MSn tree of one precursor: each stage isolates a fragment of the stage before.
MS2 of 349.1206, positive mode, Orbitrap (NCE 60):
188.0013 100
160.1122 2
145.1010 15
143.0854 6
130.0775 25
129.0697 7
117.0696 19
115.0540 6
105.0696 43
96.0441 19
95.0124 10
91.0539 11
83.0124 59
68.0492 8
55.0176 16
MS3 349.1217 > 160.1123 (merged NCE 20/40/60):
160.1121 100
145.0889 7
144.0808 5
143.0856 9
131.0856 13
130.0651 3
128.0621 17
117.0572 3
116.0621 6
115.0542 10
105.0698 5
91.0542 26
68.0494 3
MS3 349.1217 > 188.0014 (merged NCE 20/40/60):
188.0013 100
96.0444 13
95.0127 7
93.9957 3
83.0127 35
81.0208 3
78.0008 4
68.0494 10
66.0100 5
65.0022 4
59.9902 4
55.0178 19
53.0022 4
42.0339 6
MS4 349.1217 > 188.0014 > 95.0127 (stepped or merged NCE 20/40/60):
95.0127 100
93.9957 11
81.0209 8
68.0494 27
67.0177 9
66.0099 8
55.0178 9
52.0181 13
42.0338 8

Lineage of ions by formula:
C17H21N2O4S+ -(C6H7NO4S)-> C11H14N+
C17H21N2O4S+ -(C11H15N)-> C6H6NO4S+ -(CH3NO2S)-> C5H3O2+
Adduct	[M+H]+
Formula	C17H20N2O4S
Name	N-methyl-4-[3-(2-methylphenyl)pyrrolidine-1-carbonyl]furan-2-sulfonamide
Smiles	CNS(=O)(=O)c1cc(C(=O)N2CCC(c3ccccc3C)C2)co1
